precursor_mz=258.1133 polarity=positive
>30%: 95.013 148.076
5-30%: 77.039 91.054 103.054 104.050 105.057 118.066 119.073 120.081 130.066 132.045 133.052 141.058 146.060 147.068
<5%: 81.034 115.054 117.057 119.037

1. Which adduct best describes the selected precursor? [M+H]+
2. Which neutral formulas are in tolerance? C7H17ClFN5O2 (+2.1 ppm), C15H15NO3 (+3.2 ppm), C8H12FN7O2 (+9.2 ppm); 20 CHNOPSFCl formulas within 10 ppm
3. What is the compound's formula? C15H15NO3
4. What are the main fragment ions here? 148.076 C9H10NO+, 141.058 C10H7N+, 130.066 C9H8N+, 120.081 C8H10N+, 118.066 C8H8N+, 104.050 C7H6N+, 95.013 C5H3O2+, 77.039 C6H5+
5. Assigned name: 1-(furan-2-carbonyl)-6-methoxy-1,2,3,4-tetrahydroquinoline
6. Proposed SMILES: COc1ccc2c(c1)CCCN2C(=O)c1ccco1
7. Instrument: Bruker timsTOF Pro 2
8. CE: 60 eV
9. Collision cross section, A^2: 154.5
